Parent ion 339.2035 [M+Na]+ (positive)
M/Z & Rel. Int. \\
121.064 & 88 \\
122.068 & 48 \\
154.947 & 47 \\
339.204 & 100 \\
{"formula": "C19H28N2O2", "rdbe": "7", "smiles": "CC(C)(C)C(=O)NCCC(=O)N1CCCC1Cc1ccccc1", "instrument": "Orbitrap ID-X", "collision_energy": "45% (normalized)"}
